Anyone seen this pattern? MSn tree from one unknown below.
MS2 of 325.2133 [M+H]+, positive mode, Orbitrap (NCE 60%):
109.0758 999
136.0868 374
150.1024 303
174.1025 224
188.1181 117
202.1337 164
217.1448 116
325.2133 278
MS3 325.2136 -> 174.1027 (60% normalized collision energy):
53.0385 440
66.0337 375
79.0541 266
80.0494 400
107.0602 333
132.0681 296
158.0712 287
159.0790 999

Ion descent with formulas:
C18H25N6+ -(C8H13N3)-> C10H12N3+
Proposed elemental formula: C18H24N6
Structure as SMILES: n1cnc(N2CC3CN(c4ncnc(C)c4C)CC3C2)cc1CC
